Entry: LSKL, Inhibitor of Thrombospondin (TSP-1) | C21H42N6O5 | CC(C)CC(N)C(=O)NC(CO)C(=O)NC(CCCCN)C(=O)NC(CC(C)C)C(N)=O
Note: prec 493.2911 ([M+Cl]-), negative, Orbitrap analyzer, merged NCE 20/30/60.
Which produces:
129.1028:10[C6H13N2O-] 139.0871:3[C7H11N2O-] 169.0977:4 186.1241:9[C8H16N3O2-] 222.1603:15[C12H20N3O-] 239.1867:22[C12H23N4O-] 253.2026:2[C13H25N4O-] 257.1972:10[C12H25N4O2-] 296.2080:5[C14H26N5O2-] 409.2911:10[C20H37N6O3-] 427.3020:100[C20H39N6O4-] 457.3125:62[C21H41N6O5-] 493.2889:7
